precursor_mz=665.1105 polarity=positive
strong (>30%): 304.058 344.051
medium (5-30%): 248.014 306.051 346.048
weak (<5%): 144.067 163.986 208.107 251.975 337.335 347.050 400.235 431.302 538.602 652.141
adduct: [2M+Na]+
formula: C13H17ClFNO3S
smiles: CC(C)(O)CN(C1CC1)S(=O)(=O)c1cccc(Cl)c1F
name: 3-chloro-N-cyclopropyl-2-fluoro-N-(2-hydroxy-2-methylpropyl)benzene-1-sulfonamide
instrument: Bruker timsTOF Pro 2
collision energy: 40 eV
ccs: 235.8
